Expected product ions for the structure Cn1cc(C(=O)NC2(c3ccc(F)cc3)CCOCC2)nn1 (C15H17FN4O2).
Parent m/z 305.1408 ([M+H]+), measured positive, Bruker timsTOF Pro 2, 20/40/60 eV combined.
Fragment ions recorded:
Peak m/z;Relative intensity;Ion
179.0870;100;C11H12FO+
109.0454;95;C7H6F+
149.0762;72;C10H10F+
127.0619;62;C4H7N4O+
121.0457;53;C8H6F+
135.0601;30;C9H8F+
123.0610;25;C8H8F+
110.0356;23;
101.0394;20;
133.0455;16;C9H6F+
146.0527;15;C10H7F+
161.0779;13;C11H10F+
CCS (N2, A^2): 262.3
